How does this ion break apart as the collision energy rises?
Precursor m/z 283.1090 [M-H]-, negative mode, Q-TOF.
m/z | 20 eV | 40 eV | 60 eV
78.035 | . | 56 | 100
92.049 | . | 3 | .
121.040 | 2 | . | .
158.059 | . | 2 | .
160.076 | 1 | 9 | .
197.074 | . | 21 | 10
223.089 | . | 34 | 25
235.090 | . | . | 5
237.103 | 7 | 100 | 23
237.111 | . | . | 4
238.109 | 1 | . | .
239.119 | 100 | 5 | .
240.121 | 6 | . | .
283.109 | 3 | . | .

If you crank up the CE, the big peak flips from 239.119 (C15H15N2O-) to 78.035 (C5H4N-).
{"formula": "C16H16N2O3", "smiles": "C(=O)(Nc1ccc(C(C)(C)C(=O)O)cc1)c1ccncc1"}
